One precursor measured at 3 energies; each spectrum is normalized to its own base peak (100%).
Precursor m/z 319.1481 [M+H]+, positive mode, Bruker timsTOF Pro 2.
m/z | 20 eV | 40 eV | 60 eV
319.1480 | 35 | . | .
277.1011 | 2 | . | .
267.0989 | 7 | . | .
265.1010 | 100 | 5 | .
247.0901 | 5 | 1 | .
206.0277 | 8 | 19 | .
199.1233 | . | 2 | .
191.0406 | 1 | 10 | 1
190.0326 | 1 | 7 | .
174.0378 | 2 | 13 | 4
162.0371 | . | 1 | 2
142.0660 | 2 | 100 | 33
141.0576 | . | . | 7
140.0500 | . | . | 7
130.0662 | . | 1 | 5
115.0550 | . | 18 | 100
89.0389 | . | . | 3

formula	C17H22N2O2S
smiles	CCCN(CC1CC1)S(=O)(=O)c1cccc2cc(C)cnc12
